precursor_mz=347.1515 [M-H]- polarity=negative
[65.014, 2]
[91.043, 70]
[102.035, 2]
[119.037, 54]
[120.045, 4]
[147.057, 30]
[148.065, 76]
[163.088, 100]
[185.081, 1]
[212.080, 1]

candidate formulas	C11H22FN8O2P (+0.1 ppm), C20H20N4O2 (+0.4 ppm), C15H20F4N4O (+4.2 ppm), C15H18F2N8 (-10.0 ppm); 60 CHNOPSFCl formulas within 10 ppm
formula	C20H20N4O2
smiles	O=C(c1ccc(NC(=O)c2cnn(Cc3ccccc3)c2)cc1)N(C)C
instrument	Bruker timsTOF Pro 2
collision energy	60 eV
ccs	200.9
